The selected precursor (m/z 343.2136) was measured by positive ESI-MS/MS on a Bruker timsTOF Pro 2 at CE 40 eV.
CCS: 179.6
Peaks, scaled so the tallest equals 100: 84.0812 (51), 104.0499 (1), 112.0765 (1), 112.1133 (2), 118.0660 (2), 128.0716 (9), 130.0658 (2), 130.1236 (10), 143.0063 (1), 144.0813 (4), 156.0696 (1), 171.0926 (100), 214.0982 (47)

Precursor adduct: [M+H]+
MolecularFormula: C19H26N4O2
Which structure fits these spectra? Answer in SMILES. CCOC1CCCN(C(=O)NCCc2ccn(-c3ccccc3)n2)C1
